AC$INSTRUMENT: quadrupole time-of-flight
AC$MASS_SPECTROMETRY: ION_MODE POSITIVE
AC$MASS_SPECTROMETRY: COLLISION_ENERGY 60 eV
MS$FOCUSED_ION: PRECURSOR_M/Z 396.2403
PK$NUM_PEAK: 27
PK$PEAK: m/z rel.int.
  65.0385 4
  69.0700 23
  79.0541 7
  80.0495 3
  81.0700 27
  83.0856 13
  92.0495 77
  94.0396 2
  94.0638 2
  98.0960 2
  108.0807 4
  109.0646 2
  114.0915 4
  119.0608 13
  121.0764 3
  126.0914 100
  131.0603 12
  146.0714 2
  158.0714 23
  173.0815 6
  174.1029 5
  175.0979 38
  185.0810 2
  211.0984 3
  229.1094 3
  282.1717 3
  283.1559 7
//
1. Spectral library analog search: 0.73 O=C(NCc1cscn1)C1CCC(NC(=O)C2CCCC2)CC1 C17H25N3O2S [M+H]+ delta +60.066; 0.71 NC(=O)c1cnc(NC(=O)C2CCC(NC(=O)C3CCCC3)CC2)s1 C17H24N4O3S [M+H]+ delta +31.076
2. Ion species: [M+H]+
3. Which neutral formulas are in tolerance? C16H35Cl2N7 (-0.2 ppm), C22H29N5O2 (+2.3 ppm), C17H35FN3O4P (-4.8 ppm), C20H28F3N5 (+8.5 ppm), C16H34FN5O3S (-9.1 ppm); 37 CHNOPSFCl formulas within 10 ppm
4. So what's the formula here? C22H29N5O2
5. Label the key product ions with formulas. 175.0979 C9H11N4+; 158.0714 C9H8N3+; 126.0914 C7H12NO+; 119.0608 C7H7N2+; 92.0495 C6H6N+; 83.0856 C6H11+; 81.0700 C6H9+; 69.0700 C5H9+
6. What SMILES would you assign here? O=C(Nc1cnn(Cc2ccccn2)c1)C1CCC(NC(=O)C2CCCC2)CC1
